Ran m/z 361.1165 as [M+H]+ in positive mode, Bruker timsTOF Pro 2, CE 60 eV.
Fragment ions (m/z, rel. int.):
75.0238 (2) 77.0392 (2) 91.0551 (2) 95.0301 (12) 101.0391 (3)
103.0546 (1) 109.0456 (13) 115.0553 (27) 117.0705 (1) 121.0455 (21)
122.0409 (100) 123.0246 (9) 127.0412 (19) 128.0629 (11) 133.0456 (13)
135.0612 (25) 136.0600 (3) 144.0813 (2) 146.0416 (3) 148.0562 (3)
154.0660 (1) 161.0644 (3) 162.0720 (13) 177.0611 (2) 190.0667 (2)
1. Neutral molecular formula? C19H15F3N2O2
2. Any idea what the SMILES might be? o1cc(CCNC(=O)C(F)(F)c2ccccc2)nc1-c1ccc(F)cc1
